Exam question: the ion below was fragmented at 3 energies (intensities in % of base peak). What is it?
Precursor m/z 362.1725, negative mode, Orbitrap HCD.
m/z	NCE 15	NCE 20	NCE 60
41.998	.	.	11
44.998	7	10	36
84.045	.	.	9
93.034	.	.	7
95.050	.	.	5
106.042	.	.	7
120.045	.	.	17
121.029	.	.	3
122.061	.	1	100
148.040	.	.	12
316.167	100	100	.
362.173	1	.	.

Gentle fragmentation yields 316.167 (C17H22N3O3-) as the main ion, while stronger fragmentation makes 122.061 (C7H8NO-) the main ion.
Adduct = [M+HCOO]-
Formula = C17H23N3O3
Smiles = O=C(NCc1cccc(O)c1)NC1CCN(C(=O)C2CC2)CC1
